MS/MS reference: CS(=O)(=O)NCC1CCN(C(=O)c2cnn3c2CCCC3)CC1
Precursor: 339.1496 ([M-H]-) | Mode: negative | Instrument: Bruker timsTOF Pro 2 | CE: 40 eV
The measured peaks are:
over 30%:
93.9976 [CH4NO2S-] 121.0776 [C7H9N2-]
5 to 30%:
63.9628 [O2S-] 78.9742 [HNO2S-] 78.9860 [CH3O2S-] 339.1493 [C15H23N4O3S-]
up to 5%:
64.9723 [HO2S-] 91.9805 [CH2NO2S-] 119.0607 [C7H7N2-]
Ion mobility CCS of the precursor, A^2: 178.9
